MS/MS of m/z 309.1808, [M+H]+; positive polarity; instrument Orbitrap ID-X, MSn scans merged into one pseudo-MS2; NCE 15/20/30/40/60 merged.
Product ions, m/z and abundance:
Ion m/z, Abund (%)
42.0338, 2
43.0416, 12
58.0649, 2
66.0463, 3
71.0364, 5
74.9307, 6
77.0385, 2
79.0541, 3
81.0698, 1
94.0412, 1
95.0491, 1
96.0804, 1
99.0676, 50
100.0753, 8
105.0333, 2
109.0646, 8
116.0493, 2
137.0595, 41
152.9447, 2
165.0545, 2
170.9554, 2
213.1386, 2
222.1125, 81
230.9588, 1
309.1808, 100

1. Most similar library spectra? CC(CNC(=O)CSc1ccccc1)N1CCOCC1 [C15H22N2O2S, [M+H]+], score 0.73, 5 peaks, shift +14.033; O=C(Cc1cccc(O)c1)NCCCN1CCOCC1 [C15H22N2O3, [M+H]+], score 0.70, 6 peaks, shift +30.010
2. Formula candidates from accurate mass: C16H24N2O4 (-0.3 ppm), C16H30ClFS (-1.8 ppm), C11H25ClN6O2 (+2.5 ppm), C9H21F5N6 (-4.1 ppm), C17H25FN2S (+4.1 ppm); 11 CHNOPSFCl formulas within 5 ppm
3. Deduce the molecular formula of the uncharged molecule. C16H24N2O4
4. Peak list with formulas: 222.1125 C12H16NO3+, 137.0595 C8H9O2+, 109.0646 C7H9O+, 100.0753 C5H10NO+, 99.0676 C5H9NO+, 71.0364 C3H5NO+, 43.0416 C2H5N+
5. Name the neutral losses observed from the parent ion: C4H9NO (morpholine) to 222.1125
6. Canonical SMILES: COc1ccc(OCC(=O)NCCCN2CCOCC2)cc1
